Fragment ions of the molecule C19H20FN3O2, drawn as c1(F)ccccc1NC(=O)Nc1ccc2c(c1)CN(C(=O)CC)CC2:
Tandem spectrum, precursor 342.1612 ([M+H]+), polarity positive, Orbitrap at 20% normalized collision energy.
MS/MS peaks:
Large (30-100%): 231.113 [C13H15N2O2+], 342.160 [C19H21FN3O2+]. Medium (5-30%): 112.056 [C6H7FN+], 286.135 [C16H17FN3O+]. Small (0-5%): 175.087 [C10H11N2O+].
